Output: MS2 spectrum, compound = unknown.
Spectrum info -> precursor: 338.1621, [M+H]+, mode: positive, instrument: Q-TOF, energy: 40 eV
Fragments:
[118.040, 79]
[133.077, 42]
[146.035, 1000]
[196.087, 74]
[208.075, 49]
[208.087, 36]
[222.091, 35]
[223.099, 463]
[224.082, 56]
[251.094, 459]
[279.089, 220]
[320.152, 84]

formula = C18H19N5O2
smiles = c1ccn2cc(C(=O)Nc3ccc(C)c(C(=O)NC(C)C)c3)nc2n1
